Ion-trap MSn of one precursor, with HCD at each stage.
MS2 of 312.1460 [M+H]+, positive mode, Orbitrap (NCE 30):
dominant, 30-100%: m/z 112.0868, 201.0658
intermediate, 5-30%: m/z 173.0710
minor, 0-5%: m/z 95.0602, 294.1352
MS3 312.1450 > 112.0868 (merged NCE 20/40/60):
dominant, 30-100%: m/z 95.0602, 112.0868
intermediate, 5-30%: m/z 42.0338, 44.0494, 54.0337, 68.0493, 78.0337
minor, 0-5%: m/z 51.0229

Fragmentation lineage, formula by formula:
C16H18N5O2+ -(C11H8N2O2)-> C5H10N3+
formula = C16H17N5O2
smiles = Cc1n[nH]c(C)c1NC(=O)CCc1nc(=O)c2ccccc2[nH]1
